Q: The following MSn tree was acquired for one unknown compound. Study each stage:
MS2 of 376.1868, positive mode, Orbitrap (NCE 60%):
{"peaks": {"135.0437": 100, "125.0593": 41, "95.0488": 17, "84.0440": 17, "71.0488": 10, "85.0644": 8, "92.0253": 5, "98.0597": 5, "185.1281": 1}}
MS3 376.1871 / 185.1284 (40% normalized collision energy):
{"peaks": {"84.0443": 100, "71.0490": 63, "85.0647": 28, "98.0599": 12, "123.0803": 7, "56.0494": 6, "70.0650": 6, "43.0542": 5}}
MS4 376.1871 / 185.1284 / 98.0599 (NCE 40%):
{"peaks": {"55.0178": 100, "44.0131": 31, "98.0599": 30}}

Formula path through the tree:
C19H26N3O5+, minus C10H9NO3 gives C9H17N2O2+, minus C4H9NO gives C5H8NO+
Question: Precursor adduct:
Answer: [M+H]+
Question: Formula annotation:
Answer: C19H25N3O5
Question: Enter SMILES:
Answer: COc1cccc(C(=O)NCC(=O)NC2CCC(=O)NC2C2CCCO2)c1
Question: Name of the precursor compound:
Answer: 2-[(3-methoxyphenyl)formamido]-N-[6-oxo-2-(oxolan-2-yl)piperidin-3-yl]acetamide
